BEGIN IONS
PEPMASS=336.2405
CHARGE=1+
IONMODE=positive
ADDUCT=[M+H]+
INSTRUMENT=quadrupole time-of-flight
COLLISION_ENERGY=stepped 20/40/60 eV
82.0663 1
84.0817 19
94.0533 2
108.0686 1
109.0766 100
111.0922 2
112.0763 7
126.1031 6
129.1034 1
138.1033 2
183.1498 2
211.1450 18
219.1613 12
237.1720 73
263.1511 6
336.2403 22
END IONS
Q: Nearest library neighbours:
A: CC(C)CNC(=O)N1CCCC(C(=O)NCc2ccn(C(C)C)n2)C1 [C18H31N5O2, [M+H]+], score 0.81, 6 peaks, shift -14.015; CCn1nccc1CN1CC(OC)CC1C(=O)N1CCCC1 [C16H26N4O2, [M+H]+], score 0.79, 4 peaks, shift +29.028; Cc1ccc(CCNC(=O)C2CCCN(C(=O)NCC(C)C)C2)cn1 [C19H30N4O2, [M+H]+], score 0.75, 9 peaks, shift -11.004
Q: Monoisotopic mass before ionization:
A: 335.2321
Q: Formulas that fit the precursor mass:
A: C14H30FN5O3 (-0.1 ppm), C17H29N5O2 (+3.3 ppm), C14H33N5O2S (-6.8 ppm), C16H33NO6 (+7.3 ppm), C22H29N3 (-8.7 ppm); 10 CHNOPSFCl formulas within 10 ppm
Q: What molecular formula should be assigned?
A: C17H29N5O2
Q: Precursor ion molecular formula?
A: C17H30N5O2+
Q: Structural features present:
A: amide, urea, piperidine, pyrazole
Q: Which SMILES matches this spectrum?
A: C(NC(=O)C1CCCN(C(=O)NCC(C)C)C1)c1cc(CC)n[nH]1
